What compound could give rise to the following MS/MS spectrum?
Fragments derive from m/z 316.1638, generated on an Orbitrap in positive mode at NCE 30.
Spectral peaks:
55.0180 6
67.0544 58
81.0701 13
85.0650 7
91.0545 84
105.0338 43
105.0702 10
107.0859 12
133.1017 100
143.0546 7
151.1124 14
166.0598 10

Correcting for [M+H]+, the parent compound comes out at 316.1638 - 1.0073 = 315.1565 Da.
Mass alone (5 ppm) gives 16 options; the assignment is C15H20F3N3O, error +2.1 ppm, RDBE 6.
Here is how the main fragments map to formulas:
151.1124 C10H15O+, loss of C5H6F3N3
133.1017 C10H13+, loss of C5H8F3N3O
105.0338 C7H5O+, loss of C8H16F3N3
91.0545 C7H7+, loss of C8H14F3N3O
67.0544 C5H7+, loss of C10H14F3N3O
Explained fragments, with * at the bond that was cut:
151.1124 *C(=O)C1CC1C1CCCCC1
Taken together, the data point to O=C(NCc1ncc(C(F)(F)F)[nH]1)C1CC1C1CCCCC1 (C15H20F3N3O).
